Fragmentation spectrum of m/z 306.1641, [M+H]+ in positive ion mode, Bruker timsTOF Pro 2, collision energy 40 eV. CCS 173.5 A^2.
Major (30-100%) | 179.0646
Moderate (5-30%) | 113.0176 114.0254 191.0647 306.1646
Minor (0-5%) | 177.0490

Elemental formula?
C16H23N3OS
Connectivity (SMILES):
Cc1nc2scc(C3CC3)n2c1CNC1COCC1(C)C
